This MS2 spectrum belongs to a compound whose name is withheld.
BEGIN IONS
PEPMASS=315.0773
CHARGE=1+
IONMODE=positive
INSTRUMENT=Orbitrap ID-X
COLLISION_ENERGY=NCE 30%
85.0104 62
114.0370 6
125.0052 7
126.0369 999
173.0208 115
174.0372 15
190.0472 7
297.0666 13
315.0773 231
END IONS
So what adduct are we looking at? [M+H]+
Formula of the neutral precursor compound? C14H13F3N2OS
Candidate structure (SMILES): Cc1nc(CCNC(=O)c2ccc(C(F)(F)F)cc2)cs1
